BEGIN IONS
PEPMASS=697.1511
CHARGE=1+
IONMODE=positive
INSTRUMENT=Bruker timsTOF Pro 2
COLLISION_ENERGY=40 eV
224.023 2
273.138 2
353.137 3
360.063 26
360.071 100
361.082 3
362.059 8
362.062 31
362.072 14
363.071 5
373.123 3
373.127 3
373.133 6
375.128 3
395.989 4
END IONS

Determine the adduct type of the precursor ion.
[2M+Na]+
What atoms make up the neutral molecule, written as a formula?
C13H15ClF3N3O2
What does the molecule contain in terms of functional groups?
amide, urea, benzene ring, trifluoromethyl, aryl chloride
Output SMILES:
CC(=O)NCCNC(=O)NC(c1ccc(Cl)cc1)C(F)(F)F
